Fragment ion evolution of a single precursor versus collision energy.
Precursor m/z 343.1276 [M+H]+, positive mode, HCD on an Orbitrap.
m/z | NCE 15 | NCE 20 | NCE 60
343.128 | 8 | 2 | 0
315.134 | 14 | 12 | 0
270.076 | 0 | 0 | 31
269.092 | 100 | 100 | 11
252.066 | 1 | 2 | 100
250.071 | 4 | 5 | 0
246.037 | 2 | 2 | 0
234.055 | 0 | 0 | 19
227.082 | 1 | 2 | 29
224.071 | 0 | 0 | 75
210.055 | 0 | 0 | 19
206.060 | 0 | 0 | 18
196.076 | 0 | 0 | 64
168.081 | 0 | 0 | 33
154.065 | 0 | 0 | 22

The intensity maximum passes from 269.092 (C15H13N2O3+) at low energy to 252.066 (C15H10NO3+) at high energy.
Q: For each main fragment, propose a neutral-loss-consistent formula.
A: 315.134 C17H19N2O4+, 270.076 C15H12NO4+, 269.092 C15H13N2O3+, 252.066 C15H10NO3+, 234.055 C15H8NO2+, 227.082 C13H11N2O2+, 224.071 C14H10NO2+, 210.055 C13H8NO2+
Q: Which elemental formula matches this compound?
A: C18H18N2O5
Q: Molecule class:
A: Organoheterocyclic compounds > Indoles and derivatives
Q: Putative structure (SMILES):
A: CCOC(=O)C1=C(N)OC(C)=C(C(C)=O)C12C(=O)Nc1ccccc12
